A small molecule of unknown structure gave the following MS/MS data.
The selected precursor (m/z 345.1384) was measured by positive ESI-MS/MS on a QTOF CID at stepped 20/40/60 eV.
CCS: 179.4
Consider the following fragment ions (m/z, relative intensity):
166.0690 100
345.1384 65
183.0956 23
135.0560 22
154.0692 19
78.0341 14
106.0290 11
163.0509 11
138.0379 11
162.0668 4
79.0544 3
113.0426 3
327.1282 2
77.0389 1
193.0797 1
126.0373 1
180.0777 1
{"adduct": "[M+H]+", "formula": "C17H20N4O2S", "smiles": "O=C(CNC(=O)c1ccccn1)NCCc1nc2c(s1)CCCC2"}
